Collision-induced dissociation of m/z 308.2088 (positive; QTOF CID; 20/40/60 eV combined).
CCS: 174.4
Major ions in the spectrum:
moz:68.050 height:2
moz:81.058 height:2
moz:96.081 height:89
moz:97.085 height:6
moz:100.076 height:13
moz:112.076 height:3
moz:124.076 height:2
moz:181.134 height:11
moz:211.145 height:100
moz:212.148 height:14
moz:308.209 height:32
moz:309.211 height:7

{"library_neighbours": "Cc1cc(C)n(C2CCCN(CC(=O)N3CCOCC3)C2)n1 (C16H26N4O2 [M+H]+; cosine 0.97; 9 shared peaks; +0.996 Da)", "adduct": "[M+H]+", "formula": "C15H25N5O2", "fragments": "211.145 C11H19N2O2+, 181.134 C10H17N2O+, 100.076 C5H10NO+, 96.081 C6H10N+", "groups": "amide; tertiary amine; piperidine; morpholine", "smiles": "Cc1nc(C)n(C2CCCN(CC(=O)N3CCOCC3)C2)n1", "name": "2-[3-(3,5-dimethyl-1H-1,2,4-triazol-1-yl)piperidin-1-yl]-1-(morpholin-4-yl)ethan-1-one"}
